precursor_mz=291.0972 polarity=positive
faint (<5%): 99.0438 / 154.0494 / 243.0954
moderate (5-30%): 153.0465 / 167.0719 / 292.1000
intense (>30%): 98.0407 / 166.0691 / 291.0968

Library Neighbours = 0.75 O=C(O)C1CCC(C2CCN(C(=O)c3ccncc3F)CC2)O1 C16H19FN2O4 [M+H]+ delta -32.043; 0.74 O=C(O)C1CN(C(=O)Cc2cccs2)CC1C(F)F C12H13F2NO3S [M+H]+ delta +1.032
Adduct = [M+H]+
Formula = C15H15FN2OS
Name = 4-{4-ethyl-4H,5H,6H,7H-thieno[3,2-c]pyridine-5-carbonyl}-3-fluoropyridine
Smiles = CCC1c2ccsc2CCN1C(=O)c1ccncc1F
Instrument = Bruker timsTOF Pro 2
Collision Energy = 20 eV
Ccs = 170.9
